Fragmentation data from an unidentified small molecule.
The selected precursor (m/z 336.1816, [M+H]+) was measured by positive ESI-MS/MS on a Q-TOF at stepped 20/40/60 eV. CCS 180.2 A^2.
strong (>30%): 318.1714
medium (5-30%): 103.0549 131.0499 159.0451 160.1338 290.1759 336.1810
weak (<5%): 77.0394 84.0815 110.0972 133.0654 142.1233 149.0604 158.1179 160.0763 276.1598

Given [M+H]+, one obtains M = 336.1816 - 1.0073 = 335.1743 Da.
Candidates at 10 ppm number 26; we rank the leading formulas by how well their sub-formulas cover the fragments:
C18H25NO5 +3.1 ppm, 100%
C19H21N5O -0.9 ppm, 83%
C19H26FNOS +7.2 ppm, 82%
C11H25N7O3S +1.1 ppm, 69%
Anyone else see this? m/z 290.1759 fits C17H24NO3+ from C18H25NO5 but nothing from C19H21N5O.
best_formula=C18H25NO5 ppm_error=+3.1 rdbe=7
Diagnostic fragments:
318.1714 C18H24NO4+, loss of water (H2O)
290.1759 C17H24NO3+, loss of formic acid (or H2O + CO) (CH2O2)
160.1338 C8H18NO2+, loss of C10H8O3
159.0451 C10H7O2+, loss of C8H19NO3
131.0499 C9H7O+, loss of C9H19NO4
103.0549 C8H7+, loss of C10H19NO5
77.0394 C6H5+, loss of C12H21NO5; phenyl
Substructure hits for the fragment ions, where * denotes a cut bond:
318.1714 *C(=O)c1ccccc1CCC(=O)N1CC(COC)OC(C)(C)C1
290.1759 *c1ccccc1CCC(=O)N1CC(COC)OC(C)(C)C1
160.1338 *N1CC(COC)OC(C)(C)C1
159.0451 *C(=O)CCc1ccccc1C(*)=O
What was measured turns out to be C(Cc1ccccc1C(=O)O)C(=O)N1CC(COC)OC(C)(C)C1, i.e. C18H25NO5.
